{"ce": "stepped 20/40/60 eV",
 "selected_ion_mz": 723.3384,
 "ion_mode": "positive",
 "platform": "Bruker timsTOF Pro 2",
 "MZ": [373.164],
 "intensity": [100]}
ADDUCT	[2M+Na]+
NEUTRAL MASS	350.1743
FORMULA	C20H22N4O2
FRAGMENTS	373.164 C20H22N4NaO2+
